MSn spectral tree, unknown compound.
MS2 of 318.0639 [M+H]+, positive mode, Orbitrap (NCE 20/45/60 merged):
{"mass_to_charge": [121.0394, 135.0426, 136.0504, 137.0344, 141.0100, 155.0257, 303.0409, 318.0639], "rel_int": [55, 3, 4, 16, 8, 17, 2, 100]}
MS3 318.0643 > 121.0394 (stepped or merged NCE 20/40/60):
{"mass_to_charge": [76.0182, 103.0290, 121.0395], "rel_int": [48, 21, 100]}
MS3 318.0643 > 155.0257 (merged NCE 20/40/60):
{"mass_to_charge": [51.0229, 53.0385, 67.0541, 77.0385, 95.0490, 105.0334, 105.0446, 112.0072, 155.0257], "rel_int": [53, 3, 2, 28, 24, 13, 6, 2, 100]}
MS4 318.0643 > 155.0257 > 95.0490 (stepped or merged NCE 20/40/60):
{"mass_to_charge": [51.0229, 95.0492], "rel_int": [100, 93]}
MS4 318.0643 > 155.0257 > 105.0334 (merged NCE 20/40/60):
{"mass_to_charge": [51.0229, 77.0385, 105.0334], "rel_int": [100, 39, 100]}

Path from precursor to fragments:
C15H13ClN3O3+ -(C7H5N3O2)-> C8H8ClO+ -(C2HCl)-> C6H7O+
C15H13ClN3O3+ -(C7H5N3O2)-> C8H8ClO+ -(CH3Cl)-> C7H5O+
FORMULA: C15H12ClN3O3
SMILES: COc1ccc(Cc2nc(-c3ccc(=O)[nH]c3)no2)cc1Cl
NAME: 5-{5-[(3-CHLORO-4-METHOXYPHENYL)METHYL]-1,2,4-OXADIAZOL-3-YL}-1,2-DIHYDROPYRIDIN-2-ONE
